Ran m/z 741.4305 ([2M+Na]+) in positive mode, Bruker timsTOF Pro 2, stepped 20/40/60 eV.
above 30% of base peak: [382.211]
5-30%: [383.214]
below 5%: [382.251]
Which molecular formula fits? C20H29N3O3. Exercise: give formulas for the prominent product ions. 382.211 C20H29N3NaO3+.
